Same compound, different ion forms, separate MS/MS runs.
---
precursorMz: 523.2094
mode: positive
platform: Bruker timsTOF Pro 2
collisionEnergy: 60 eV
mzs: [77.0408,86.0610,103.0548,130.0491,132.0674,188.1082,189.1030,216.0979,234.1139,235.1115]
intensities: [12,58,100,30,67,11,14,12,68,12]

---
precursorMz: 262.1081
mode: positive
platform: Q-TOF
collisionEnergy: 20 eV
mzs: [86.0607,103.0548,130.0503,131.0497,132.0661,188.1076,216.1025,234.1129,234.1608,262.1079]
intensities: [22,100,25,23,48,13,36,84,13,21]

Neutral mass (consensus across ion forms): 261.1011 from 523.2094 as [2M+H]+; 261.1008 from 262.1081 as [M+H]+
Question: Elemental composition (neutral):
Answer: C14H15NO4
Question: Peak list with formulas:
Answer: from the [2M+H]+ precursor, 234.1139 C13H16NO3+; 132.0674 C5H10NO3+; 130.0491 C5H8NO3+; 103.0548 C8H7+; 86.0610 C4H8NO+
Question: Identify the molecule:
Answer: 4-{bicyclo[4.2.0]octa-1,3,5-triene-7-carbonyl}morpholine-3-carboxylic acid
Question: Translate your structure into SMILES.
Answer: O=C(O)C1COCCN1C(=O)C1Cc2ccccc21
